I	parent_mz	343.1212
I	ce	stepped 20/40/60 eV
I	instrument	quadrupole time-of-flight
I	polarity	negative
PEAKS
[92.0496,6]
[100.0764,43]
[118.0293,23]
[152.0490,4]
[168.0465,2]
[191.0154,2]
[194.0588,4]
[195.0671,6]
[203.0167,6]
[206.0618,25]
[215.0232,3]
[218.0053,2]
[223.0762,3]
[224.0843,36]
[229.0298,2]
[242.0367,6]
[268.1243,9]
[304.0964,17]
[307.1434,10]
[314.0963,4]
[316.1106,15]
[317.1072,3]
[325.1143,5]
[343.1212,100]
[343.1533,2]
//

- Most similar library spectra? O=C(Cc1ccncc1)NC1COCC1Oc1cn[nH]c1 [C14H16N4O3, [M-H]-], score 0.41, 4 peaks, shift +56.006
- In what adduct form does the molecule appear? [M-H]-
- Chemical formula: C19H21ClN2O2
- Putative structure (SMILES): C#CCN(CC#C)C(=O)c1cc(CNC(=O)C(C)(C)C)ccc1Cl
